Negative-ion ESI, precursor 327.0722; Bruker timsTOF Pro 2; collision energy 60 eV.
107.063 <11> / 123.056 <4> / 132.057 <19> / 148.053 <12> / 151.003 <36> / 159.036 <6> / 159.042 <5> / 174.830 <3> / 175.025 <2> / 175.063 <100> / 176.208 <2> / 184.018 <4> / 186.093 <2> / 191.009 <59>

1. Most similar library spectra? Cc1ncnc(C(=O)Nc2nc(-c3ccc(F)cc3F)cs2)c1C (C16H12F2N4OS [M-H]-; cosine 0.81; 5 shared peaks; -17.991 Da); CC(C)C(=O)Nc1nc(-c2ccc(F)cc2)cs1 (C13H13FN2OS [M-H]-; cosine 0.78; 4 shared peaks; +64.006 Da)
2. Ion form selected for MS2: [M-H]-
3. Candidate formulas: C16H13FN4OS (+0.2 ppm), C15H12N4O5 (-3.9 ppm), C10H18ClFN4O3S (+6.9 ppm); 82 CHNOPSFCl formulas within 10 ppm
4. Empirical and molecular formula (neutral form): C16H13FN4OS
5. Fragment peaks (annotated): 191.009 C9H4FN2S-; 148.053 C7H6N3O-; 132.057 C7H6N3-
6. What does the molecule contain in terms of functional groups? amide, benzene ring, thiazole, pyrimidine, aryl fluoride
7. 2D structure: c1(-c2csc(NC(=O)c3cc(C)nc(C)n3)n2)cccc(F)c1
